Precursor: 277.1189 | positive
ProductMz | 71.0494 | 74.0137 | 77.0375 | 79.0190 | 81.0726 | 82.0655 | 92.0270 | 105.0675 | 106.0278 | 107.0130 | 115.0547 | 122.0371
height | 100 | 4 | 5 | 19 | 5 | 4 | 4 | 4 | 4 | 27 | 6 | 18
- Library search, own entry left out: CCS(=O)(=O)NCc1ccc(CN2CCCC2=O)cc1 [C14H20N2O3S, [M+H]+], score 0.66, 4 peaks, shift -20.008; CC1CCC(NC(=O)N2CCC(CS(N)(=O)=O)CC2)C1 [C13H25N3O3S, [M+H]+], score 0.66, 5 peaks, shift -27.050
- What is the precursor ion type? [M+H]+
- From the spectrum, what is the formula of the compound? C14H16N2O4
- Which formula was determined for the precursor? C14H17N2O4+
- What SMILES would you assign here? COc1cc(OC)cc(-c2noc(C3CCCO3)n2)c1
- Instrument: Bruker timsTOF Pro 2
- CE: 60 eV
- CCS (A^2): 164.9
